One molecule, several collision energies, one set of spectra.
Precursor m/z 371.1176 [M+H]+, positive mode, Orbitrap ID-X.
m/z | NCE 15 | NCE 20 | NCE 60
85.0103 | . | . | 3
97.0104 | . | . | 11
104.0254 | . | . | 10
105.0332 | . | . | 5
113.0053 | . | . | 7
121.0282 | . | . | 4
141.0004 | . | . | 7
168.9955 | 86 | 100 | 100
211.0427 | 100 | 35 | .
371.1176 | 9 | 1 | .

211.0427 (C10H11O3S+) dominates at low energy and 168.9955 (C7H5O3S+) at high energy.
1. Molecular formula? C18H18N4O3S
2. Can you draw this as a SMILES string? N(C(=O)c1ccccc1S(=O)(=O)C(C)C)c1cccc(-c2ncn[nH]2)c1
3. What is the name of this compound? 2-(propane-2-sulfonyl)-N-[3-(4H-1,2,4-triazol-3-yl)phenyl]benzamide
